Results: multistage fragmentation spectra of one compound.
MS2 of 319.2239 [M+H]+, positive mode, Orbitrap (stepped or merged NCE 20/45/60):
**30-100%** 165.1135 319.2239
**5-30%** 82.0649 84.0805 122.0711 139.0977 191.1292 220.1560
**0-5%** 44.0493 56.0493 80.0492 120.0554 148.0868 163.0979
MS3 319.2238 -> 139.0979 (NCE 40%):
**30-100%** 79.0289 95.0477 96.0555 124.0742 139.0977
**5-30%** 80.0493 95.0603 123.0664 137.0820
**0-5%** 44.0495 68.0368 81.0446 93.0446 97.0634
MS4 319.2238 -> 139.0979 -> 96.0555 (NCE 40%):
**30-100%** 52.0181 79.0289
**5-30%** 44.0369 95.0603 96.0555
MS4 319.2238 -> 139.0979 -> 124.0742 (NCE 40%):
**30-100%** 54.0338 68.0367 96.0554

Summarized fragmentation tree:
C16H27N6O+ -(C10H16N2O)-> C6H11N4+ -(C2H5N)-> C4H6N3+
C16H27N6O+ -(C10H16N2O)-> C6H11N4+ -(CH3)-> C5H8N4+
- State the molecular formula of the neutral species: C16H26N6O
- What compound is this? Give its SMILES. n1nc(N2CCN(CC(=O)N3CCCC3)CC2)ccc1N(C)C
